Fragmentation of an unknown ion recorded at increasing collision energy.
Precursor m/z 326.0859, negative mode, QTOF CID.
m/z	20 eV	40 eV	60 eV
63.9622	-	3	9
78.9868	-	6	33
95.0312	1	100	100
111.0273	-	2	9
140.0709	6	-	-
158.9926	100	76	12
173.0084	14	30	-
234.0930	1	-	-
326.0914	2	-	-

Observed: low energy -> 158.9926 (C6H4FO2S-) base peak; high energy -> 95.0312 (C6H4F-) base peak.
{"adduct": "[M-H]-", "formula": "C15H18FNO4S", "smiles": "C1CC2(CO1)CC2C(=O)NCCS(=O)(=O)c1ccc(F)cc1"}
